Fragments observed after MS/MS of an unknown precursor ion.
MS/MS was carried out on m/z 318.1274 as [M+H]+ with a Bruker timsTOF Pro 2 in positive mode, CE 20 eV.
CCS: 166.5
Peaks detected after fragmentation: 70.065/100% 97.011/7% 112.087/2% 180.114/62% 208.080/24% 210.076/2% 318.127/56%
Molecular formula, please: C16H19N3O2S. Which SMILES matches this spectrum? O=C(CCc1cccs1)N1CCCC1c1noc(C2CC2)n1.
